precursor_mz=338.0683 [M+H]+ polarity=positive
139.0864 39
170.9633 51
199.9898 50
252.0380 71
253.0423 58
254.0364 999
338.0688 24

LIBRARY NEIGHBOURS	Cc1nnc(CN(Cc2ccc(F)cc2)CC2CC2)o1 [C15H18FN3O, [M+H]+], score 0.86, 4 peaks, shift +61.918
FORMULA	C13H14F3NO4S
PRECURSOR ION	C13H15F3NO4S+
SMILES	Cc1ccc(S(=O)(=O)NC2CC(C(=O)O)C2)cc1C(F)(F)F
INSTRUMENT	Bruker timsTOF Pro 2
COLLISION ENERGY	20 eV
CCS	171.0
